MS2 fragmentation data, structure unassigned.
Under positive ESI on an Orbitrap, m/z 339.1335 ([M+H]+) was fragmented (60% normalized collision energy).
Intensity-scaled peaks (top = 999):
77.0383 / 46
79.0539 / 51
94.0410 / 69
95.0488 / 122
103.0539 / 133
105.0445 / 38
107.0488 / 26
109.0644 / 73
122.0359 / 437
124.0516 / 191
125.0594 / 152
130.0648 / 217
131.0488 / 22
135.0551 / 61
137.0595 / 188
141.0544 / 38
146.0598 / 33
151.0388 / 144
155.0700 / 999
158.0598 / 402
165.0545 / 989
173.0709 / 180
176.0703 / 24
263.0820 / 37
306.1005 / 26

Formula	C19H18N2O4
Smiles	COc1cc(OC)cc(C(=O)NCc2cncc(-c3ccco3)c2)c1
